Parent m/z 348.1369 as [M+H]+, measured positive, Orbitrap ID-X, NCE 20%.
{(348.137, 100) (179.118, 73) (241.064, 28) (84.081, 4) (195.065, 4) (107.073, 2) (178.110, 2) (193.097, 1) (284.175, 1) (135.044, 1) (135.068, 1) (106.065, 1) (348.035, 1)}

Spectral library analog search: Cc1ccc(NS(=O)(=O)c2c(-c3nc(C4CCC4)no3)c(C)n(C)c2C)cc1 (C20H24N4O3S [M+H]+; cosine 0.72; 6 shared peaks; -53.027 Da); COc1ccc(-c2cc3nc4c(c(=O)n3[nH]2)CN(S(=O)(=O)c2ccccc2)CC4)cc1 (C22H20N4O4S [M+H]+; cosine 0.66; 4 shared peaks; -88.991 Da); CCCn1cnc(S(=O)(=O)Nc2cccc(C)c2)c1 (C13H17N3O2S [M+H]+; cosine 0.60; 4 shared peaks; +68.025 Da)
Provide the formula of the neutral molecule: C17H21N3O3S
Peak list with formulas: 241.064 C10H13N2O3S+, 179.118 C10H15N2O+, 84.081 C5H10N+
Structure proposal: c1c(S(=O)(=O)Nc2cccc(C)c2)cn2c1C(=O)N(CC)CCC2
Common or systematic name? 2-ETHYL-N-(3-METHYLPHENYL)-1-OXO-1H,2H,3H,4H,5H-PYRROLO[1,2-A][1,4]DIAZEPINE-8-SULFONAMIDE
